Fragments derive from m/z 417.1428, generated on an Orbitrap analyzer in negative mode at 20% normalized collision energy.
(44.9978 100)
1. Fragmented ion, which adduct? [M+HCOO]-
2. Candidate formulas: C19H16N8O (-0.3 ppm), C13H21ClF4N6 (-1.7 ppm), C18H26ClFN2OS (+2.0 ppm), C12H22F2N4O7 (-2.8 ppm), C18H20N4O5 (+3.3 ppm); 45 CHNOPSFCl formulas within 5 ppm
3. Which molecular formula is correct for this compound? C19H16N8O
4. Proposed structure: OCCn1cc(-c2cnc3nnn(Cc4ccc5ncccc5c4)c3n2)cn1
